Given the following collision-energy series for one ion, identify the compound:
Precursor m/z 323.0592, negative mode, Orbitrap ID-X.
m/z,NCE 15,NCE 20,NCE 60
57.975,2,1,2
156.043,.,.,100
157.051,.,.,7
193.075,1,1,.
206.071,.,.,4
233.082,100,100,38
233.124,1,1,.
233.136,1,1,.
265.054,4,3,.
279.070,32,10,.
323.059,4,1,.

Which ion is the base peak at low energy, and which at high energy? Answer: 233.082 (C14H9N4-) and 156.043 (C8H4N4-), respectively.
1. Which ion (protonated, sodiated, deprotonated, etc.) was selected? [M-H]-
2. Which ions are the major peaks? 279.070 C15H11N4S-, 233.082 C14H9N4-, 156.043 C8H4N4-
3. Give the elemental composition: C16H12N4O2S
4. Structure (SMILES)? O=C(O)CSc1nnc2n(-c3ccccc3)c3ccccc3n12
